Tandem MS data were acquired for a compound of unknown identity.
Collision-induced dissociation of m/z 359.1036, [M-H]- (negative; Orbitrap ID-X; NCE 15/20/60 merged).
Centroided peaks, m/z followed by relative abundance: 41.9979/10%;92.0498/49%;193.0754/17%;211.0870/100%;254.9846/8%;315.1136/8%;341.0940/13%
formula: C21H16N2O4
smiles: O=C(Nc1ccccc1)c1ccccc1NC(=O)c1ccccc1C(=O)O
name: 2-{[2-(anilinocarbonyl)anilino]carbonyl}benzoic acid
